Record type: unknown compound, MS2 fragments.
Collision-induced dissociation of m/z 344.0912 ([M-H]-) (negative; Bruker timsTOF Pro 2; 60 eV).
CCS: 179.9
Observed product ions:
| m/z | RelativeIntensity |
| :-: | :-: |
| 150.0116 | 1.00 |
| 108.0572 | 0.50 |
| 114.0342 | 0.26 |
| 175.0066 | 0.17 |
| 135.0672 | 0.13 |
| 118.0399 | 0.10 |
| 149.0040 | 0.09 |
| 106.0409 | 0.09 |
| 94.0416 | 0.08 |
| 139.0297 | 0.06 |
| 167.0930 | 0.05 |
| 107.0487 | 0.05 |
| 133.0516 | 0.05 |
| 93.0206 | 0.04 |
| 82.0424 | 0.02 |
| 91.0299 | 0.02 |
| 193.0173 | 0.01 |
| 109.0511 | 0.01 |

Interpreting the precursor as [M-H]- gives M = 344.0912 + 1.0073, i.e. 345.0985 Da.
Candidate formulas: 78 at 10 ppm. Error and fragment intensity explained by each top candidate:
C14H12FN7O3 -0.3 ppm, 100%
C12H14F3N7S +0.4 ppm, 100%
C16H16ClN5O2 -2.2 ppm, 100%
No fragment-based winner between C16H16ClN5O2 and C14H12FN7O3; C16H16ClN5O2 is assigned (-2.2 ppm, RDBE 11).
My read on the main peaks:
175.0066 C9H4ClN2-, loss of C7H11N3O2
150.0116 C8H5ClN-, loss of C8H10N4O2
149.0040 C8H4ClN-, loss of C8H11N4O2
135.0672 C6H7N4-, loss of C10H8ClNO2
118.0399 C6H4N3-, loss of C10H11ClN2O2
114.0342 C8H4N-, loss of C8H11ClN4O2
108.0572 C5H6N3-, loss of C11H9ClN2O2
106.0409 C5H4N3-, loss of C11H11ClN2O2
94.0416 C4H4N3-, loss of C12H11ClN2O2
Bond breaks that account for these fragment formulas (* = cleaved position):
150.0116 *c1cc2ccc(Cl)cc2[nH]1
149.0040 *c1cc2ccc(Cl)cc2[nH]1
135.0672 *C1CC(c2ncn[nH]2)N(*)C1
114.0342 *c1ccc2cc(*)[nH]c2c1
Conclusion: 6-chloro-2-[(2S,4R)-4-methoxy-2-(1H-1,2,4-triazol-5-yl)pyrrolidine-1-carbonyl]-1H-indole, C16H16ClN5O2, COC1CC(c2ncn[nH]2)N(C(=O)c2cc3ccc(Cl)cc3[nH]2)C1.
